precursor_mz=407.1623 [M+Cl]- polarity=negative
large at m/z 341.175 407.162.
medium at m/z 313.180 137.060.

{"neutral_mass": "372.1937", "candidate_formulas": "C23H29FOS (+1.6 ppm), C22H28O5 (-2.1 ppm), C13H30FN4O5P (-2.4 ppm), C15H33O8P (+4.3 ppm), C13H22F2N10O (-4.6 ppm); 32 CHNOPSFCl formulas within 5 ppm", "formula": "C22H28O5", "smiles": "C1C2C3CCC4=CC(=O)C=CC4(C)C3C(=O)CC2(C)C(O)(C(=O)CO)C1C", "name": "meprednisone", "instrument": "Orbitrap ID-X", "collision_energy": "20% (normalized)"}
